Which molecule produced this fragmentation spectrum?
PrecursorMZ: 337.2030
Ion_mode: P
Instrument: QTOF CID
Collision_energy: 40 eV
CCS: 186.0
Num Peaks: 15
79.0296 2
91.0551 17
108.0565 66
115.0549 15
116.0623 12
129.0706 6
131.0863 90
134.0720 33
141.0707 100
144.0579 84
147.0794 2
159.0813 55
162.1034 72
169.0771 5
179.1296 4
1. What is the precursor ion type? [M+H]+
2. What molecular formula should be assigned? C20H24N4O
3. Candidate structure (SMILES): Cc1ccccc1C1CC1C(=O)NC1CCN(c2ncccn2)CC1
4. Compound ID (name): 2-(2-methylphenyl)-N-[1-(pyrimidin-2-yl)piperidin-4-yl]cyclopropane-1-carboxamide
